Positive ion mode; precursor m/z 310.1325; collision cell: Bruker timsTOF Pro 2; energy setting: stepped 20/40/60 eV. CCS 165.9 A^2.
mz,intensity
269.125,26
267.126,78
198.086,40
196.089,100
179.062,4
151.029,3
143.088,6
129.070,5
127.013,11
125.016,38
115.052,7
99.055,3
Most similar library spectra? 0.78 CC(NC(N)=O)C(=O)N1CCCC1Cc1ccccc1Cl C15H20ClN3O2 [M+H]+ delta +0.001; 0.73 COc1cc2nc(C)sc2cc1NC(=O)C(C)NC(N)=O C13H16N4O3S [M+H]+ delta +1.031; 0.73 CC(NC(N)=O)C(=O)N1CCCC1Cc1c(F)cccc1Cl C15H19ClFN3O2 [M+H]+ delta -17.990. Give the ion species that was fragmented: [M+H]+. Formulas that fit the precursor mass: C15H20ClN3O2 (+2.6 ppm), C10H21Cl2N7 (+5.4 ppm), C8H16F5N5O2 (+9.1 ppm); 33 CHNOPSFCl formulas within 10 ppm. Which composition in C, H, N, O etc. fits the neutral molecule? C15H20ClN3O2. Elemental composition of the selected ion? C15H21ClN3O2+. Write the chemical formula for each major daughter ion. 267.126 C14H20ClN2O+, 196.089 C11H15ClN+, 129.070 C10H9+, 125.016 C7H6Cl+, 115.052 C4H7N2O2+. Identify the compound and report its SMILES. CN(CC(=O)N1CCCC1Cc1ccccc1Cl)C(N)=O. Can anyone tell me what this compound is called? 1-(2-{2-[(2-chlorophenyl)methyl]pyrrolidin-1-yl}-2-oxoethyl)-1-methylurea.
